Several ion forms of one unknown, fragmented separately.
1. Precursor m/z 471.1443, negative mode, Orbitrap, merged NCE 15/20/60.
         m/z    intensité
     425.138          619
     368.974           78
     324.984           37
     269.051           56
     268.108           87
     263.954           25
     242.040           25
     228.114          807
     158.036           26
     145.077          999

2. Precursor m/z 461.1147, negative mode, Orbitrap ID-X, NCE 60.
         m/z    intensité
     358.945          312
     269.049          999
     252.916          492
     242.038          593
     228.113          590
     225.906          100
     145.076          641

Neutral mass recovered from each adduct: 426.1461 from 471.1443 as [M+HCOO]-, 426.1453 from 461.1147 as [M+Cl]-.
{"formula": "C22H23ClN4O3", "fragments": "from the [M+Cl]- precursor, 228.113 C13H14N3O-", "smiles": "c1(OC)ccc(NC(=O)Cn2c(Nc3cc(C)cc(C)c3)nc(C)cc2=O)cc1Cl"}
